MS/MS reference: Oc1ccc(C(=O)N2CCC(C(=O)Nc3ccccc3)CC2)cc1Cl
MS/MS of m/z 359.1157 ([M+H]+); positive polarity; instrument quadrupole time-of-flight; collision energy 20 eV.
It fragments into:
dominant: m/z 359.117 [C19H20ClN2O3+] / 154.990 [C7H4ClO2+] / 112.076 [C6H10NO+] / 205.134 [C12H17N2O+] / 266.058 [C13H13ClNO3+]
intermediate: m/z 238.064 [C12H13ClNO2+]
minor: m/z 144.081 [C10H10N+] / 187.124 [C12H15N2+]
CCS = 187.6
